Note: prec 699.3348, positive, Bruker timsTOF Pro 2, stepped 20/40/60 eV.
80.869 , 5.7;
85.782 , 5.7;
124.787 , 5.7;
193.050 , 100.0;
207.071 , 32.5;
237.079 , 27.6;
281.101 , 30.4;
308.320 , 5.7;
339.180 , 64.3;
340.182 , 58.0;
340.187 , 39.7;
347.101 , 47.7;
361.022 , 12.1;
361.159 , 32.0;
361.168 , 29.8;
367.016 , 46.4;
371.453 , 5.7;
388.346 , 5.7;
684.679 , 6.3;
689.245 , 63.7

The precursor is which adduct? [2M+Na]+
Determine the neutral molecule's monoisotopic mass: 338.1743
Formula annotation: C19H22N4O2
Elemental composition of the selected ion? C38H44N8NaO4+
Give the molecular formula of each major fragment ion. 237.079 C13H9N4O+
What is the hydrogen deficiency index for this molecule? 11
Please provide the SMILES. Cc1cccc(C(=O)Nc2cc(C(N)=O)ccc2N2CCCCC2)n1
